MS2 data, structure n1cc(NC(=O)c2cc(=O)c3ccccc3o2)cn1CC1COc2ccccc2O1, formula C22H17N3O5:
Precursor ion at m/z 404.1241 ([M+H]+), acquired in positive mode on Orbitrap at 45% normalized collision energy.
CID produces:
91.0538 38 C7H7+
93.0695 13 C7H9+
103.0538 16 C8H7+
107.0487 25 C7H7O+
109.0279 26 C6H5O2+
119.0487 59 C8H7O+
121.0279 81 C7H5O2+
121.0643 41 C8H9O+
147.0436 15 C9H7O2+
149.0592 55 C9H9O2+
250.0975 16 C15H12N3O+
254.0558 37 C13H8N3O3+
256.0715 30 C13H10N3O3+
266.0926 19 C15H12N3O2+
267.1005 18
278.0926 25 C16H12N3O2+
294.0876 100 C16H12N3O3+
295.0953 44
296.1032 41 C16H14N3O3+
404.1245 34 C22H18N3O5+
